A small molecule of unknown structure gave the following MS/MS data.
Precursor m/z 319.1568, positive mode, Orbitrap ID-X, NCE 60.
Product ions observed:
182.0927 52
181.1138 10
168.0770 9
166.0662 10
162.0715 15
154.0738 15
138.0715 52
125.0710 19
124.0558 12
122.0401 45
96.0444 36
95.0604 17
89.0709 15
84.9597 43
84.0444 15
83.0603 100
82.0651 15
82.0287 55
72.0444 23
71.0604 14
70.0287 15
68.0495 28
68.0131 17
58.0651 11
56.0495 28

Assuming [M+H]+, subtracting the adduct gives 319.1568 - 1.0073 = 318.1495 Da for the neutral.
The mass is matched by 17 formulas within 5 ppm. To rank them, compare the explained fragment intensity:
C16H19FN4O2 +1.0 ppm, 94%
C13H20F2N4O3 -2.6 ppm, 91%
C14H24FN2O3P -4.2 ppm, 82%
C15H24ClFN2O2 -4.7 ppm, 74%
C17H23N2O2P -0.6 ppm, 65%
Candidates C16H19FN4O2 and C13H20F2N4O3 explain the spectrum equally; C16H19FN4O2 is correct (+1.0 ppm, RDBE 9).
So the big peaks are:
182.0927 C8H12N3O2+, loss of C8H8FN
162.0715 C10H9FN+, loss of C6H11N3O2
138.0715 C8H9FN+, loss of C8H11N3O2
124.0558 C7H7FN+, loss of C9H13N3O2
122.0401 C7H5FN+, loss of C9H15N3O2
95.0604 C5H7N2+, loss of C11H13FN2O2
83.0603 C4H7N2+, loss of C12H13FN2O2
68.0495 C4H6N+, loss of C12H14FN3O2
56.0495 C3H6N+, loss of C13H14FN3O2
Proposed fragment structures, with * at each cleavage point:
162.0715 *CCN(CC*)c1ccccc1F
83.0603 *N1CCN(*)CC1
What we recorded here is 6-[4-(2-fluorophenyl)piperazin-1-yl]-1,3-dimethyl-1,2,3,4-tetrahydropyrimidine-2,4-dione, with formula C16H19FN4O2 and SMILES Cn1c(N2CCN(c3ccccc3F)CC2)cc(=O)n(C)c1=O.
